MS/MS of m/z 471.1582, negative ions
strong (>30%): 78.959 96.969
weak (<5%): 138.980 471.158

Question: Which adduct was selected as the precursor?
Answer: [M-H]-
Question: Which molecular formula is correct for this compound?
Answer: C22H30FO8P
Question: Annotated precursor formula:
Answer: C22H29FO8P-
Question: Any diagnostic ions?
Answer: 96.969 = dihydrogen phosphate, 78.959 = metaphosphate
Question: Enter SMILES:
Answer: OC1(C(=O)COP(=O)(O)O)C(C)CC2C3CCC4=CC(=O)C=CC4(C)C3(F)C(O)CC21C
Question: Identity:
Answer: dexamethasone phosphate
Question: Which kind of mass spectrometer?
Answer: Orbitrap ID-X
Question: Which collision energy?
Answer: 45% (normalized)
